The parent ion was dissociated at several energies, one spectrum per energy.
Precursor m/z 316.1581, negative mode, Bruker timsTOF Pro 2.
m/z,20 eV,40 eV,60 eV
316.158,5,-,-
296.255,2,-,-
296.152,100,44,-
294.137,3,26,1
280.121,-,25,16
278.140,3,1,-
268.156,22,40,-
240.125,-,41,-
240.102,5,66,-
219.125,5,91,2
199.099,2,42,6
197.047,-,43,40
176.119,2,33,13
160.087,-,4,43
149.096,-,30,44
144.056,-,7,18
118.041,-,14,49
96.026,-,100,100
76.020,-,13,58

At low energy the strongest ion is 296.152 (C16H18N5O-), but at high energy 96.026 (C5H3FN-) outgrows it.
Question: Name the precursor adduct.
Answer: [M-H]-
Question: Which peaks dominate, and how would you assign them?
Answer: 296.152 C16H18N5O-, 280.121 C15H14N5O-, 268.156 C15H18N5-, 240.125 C13H14N5-, 240.102 C13H12N4O-, 219.125 C11H15N4O-, 176.119 C10H14N3-, 160.087 C9H10N3-
Question: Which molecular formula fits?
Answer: C16H20FN5O
Question: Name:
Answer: 3-fluoro-4-{2-[5-(propan-2-yl)-1H-1,2,4-triazol-3-yl]piperidine-1-carbonyl}pyridine
Question: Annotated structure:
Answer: CC(C)c1nc(C2CCCCN2C(=O)c2ccncc2F)n[nH]1
